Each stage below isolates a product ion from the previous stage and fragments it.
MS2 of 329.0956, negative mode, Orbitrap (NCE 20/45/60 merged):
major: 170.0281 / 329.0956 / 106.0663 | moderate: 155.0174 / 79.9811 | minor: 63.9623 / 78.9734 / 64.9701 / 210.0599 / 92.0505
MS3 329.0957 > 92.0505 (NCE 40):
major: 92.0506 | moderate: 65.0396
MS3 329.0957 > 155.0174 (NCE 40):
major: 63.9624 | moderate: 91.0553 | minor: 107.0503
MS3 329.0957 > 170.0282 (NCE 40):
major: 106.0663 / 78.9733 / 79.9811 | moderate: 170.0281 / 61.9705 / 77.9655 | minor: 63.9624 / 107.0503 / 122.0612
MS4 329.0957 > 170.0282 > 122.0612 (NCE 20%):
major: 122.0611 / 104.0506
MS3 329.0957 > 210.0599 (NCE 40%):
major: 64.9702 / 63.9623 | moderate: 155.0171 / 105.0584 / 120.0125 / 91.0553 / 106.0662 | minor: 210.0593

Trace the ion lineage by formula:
C17H17N2O3S- -(C11H11NO3S)-> C6H6N-
C17H17N2O3S- -(C10H10N2O)-> C7H7O2S-
C17H17N2O3S- -(C10H9NO)-> C7H8NO2S- -(OS)-> C7H8NO-
C17H17N2O3S- -(C7H5NO)-> C10H12NO2S-
{"adduct": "[M-H]-", "formula": "C17H18N2O3S", "smiles": "C1C(=O)N(c2ccccc2)CC1NS(=O)(=O)c1ccc(C)cc1"}
